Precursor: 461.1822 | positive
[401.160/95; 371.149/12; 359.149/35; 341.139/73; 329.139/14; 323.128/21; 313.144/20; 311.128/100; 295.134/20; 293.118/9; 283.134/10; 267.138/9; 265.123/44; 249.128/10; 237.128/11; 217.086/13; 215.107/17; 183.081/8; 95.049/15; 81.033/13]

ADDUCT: [M+H]+
FORMULA: C24H28O9
FRAGMENTS: 401.160 C22H25O7+; 341.139 C20H21O5+; 311.128 C19H19O4+
CLASS: Terpene lactones
NP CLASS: Terpenoids / Diterpenoids
NAME: Teucryeminone
SMILES: CC(=O)OCC12C(=O)CC(C)C3(CC(c4ccoc4)OC3=O)C1CCC(OC(C)=O)C21CO1
INSTRUMENT: Orbitrap ID-X
COLLISION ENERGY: NCE 20
